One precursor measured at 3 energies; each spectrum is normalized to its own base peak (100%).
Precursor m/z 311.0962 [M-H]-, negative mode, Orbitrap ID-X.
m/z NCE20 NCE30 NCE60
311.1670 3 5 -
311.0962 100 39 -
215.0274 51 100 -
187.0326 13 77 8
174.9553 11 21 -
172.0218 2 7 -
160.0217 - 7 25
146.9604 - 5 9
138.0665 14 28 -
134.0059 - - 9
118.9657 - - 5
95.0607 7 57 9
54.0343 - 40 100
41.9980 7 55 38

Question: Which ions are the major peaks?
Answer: 215.0274 C11H7N2OS-; 187.0326 C10H7N2S-; 160.0217 C9H6NS-; 138.0665 C6H8N3O-; 95.0607 C5H7N2-; 41.9980 CNO-
Question: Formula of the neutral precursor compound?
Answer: C16H16N4OS
Question: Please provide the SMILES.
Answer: Cc1cc(C(=O)NCc2cccnc2-c2ccsc2)n(C)n1
